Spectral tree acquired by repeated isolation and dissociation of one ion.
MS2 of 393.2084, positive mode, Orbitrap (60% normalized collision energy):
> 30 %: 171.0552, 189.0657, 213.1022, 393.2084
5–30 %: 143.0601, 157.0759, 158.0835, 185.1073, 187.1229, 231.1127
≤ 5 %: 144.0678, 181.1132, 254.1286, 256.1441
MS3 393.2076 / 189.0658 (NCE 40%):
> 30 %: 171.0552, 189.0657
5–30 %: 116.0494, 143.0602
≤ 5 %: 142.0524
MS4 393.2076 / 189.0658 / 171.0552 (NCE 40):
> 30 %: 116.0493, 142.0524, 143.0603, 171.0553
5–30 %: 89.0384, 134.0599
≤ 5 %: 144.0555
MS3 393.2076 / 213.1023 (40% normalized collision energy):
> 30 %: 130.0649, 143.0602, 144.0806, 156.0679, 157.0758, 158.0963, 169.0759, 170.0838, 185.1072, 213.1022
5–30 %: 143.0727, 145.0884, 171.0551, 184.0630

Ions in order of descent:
C23H26FN4O+, minus C10H13FN2 gives C13H13N2O+
{"adduct": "[M+H]+", "formula": "C23H25FN4O", "smiles": "CCCn1cc(-c2ccncc2)cc1C(=O)N1CCN(c2ccc(F)cc2)CC1", "name": "1-(4-FLUOROPHENYL)-4-[1-PROPYL-4-(PYRIDIN-4-YL)-1H-PYRROLE-2-CARBONYL]PIPERAZINE"}
